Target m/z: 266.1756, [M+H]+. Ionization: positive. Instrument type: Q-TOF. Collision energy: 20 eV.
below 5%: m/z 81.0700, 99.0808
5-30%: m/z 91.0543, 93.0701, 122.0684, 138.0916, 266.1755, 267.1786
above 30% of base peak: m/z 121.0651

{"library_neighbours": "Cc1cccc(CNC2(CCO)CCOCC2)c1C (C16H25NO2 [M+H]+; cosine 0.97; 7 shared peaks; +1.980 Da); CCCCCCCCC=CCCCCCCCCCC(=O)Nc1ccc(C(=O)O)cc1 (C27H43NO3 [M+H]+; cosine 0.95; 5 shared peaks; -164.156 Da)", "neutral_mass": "265.1678", "formula": "C15H23NO3", "smiles": "COc1ccccc1CNC1(CCO)CCOCC1"}
